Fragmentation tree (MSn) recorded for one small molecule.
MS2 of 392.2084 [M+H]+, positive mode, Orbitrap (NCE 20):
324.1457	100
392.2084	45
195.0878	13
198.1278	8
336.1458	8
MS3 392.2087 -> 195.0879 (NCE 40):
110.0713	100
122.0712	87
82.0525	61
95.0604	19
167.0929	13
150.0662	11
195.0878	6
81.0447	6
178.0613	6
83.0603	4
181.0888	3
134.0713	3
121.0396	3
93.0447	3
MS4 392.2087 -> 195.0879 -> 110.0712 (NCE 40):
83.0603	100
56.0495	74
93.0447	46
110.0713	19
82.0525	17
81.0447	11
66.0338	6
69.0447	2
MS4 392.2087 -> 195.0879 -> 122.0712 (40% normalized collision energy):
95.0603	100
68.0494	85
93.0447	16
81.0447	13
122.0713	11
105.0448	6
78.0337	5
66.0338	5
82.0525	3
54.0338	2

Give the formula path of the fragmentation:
C22H26N5O2+ -(C14H15N)-> C8H11N4O2+ -(C3H3NO2)-> C5H8N3+
C22H26N5O2+ -(C14H15N)-> C8H11N4O2+ -(C2H3NO2)-> C6H8N3+
1. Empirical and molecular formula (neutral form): C22H25N5O2
2. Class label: Indoles and derivatives / Pyrroloindoles
3. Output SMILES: C=CC(C)(C)C12CC3C(=O)NC(Cc4cnc[nH]4)C(=O)N3C1Nc1ccccc12
4. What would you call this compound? 3,12-Dihydroroquefortine
5. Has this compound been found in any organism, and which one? Penicillium roqueforti, Penicillium hirsutum
